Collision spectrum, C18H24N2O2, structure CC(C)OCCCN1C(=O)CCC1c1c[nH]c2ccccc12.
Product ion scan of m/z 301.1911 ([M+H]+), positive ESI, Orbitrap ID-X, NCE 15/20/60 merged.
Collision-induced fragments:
58.0651;3(C3H8N+) 76.0756;3 98.0600;6(C5H8NO+) 126.0912;20(C7H12NO+) 129.0699;20(C10H9+) 130.0652;23(C9H8N+) 142.0862;12(C7H12NO2+) 156.0808;60(C11H10N+) 184.0759;13(C12H10NO+) 184.1334;8(C10H18NO2+) 213.1025;3(C13H13N2O+) 241.1338;100(C15H17N2O+) 259.1445;5(C15H19N2O2+) 301.1917;23(C18H25N2O2+)
